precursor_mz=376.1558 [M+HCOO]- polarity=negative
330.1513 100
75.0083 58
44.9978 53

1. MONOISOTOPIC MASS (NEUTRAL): 331.1584
2. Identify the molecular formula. C19H22FNO3
3. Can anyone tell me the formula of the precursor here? C20H23FNO5-
4. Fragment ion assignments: 330.1513 C19H21FNO3-
5. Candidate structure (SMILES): CC(O)(CCc1ccccc1)CNC(=O)COc1ccc(F)cc1
6. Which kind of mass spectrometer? Orbitrap ID-X
7. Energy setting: 15% (normalized)
